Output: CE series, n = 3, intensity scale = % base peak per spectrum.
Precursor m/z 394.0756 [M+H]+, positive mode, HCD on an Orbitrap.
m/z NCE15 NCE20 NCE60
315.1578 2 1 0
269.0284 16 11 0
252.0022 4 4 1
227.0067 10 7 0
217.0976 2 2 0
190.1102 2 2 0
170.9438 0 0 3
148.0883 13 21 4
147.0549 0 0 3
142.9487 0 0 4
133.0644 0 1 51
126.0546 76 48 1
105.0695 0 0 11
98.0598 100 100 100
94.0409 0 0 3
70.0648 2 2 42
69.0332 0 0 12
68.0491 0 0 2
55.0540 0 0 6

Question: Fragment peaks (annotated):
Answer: 269.0284 C11H14BrN2O+; 227.0067 C10H12BrO+; 148.0883 C10H12O+; 126.0546 C6H8NO2+; 98.0598 C5H8NO+; 70.0648 C4H8N+; 69.0332 C4H5O+
Question: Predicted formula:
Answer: C17H20BrN3O3
Question: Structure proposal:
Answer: CC(C)C(Oc1ccc(Br)cc1)c1noc(CN2CCCC2=O)n1
